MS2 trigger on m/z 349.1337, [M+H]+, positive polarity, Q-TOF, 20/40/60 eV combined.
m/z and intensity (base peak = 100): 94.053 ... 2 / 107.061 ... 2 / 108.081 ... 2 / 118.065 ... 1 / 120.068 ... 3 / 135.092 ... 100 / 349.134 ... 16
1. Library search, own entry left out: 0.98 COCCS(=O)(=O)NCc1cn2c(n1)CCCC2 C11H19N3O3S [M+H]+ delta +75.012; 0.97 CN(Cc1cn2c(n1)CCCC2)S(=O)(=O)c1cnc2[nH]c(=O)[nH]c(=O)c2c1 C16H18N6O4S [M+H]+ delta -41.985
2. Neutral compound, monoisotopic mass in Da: 348.1256
3. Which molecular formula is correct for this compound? C16H20N4O3S
4. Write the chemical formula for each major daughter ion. 135.092 C8H11N2+
5. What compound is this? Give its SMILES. CN(Cc1cn2c(n1)CCCC2)S(=O)(=O)c1cccc(C(N)=O)c1
6. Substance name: 3-[({5H,6H,7H,8H-imidazo[1,2-a]pyridin-2-yl}methyl)(methyl)sulfamoyl]benzamide
